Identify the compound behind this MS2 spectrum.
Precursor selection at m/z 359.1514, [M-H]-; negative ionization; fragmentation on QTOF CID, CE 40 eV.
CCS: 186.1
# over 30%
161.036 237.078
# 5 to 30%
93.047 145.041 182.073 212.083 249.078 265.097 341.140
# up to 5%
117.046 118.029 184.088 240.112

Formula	C21H20N4O2
Smiles	Cc1cnc(C(=O)Nc2ccccc2C(=O)NCCc2ccccc2)cn1
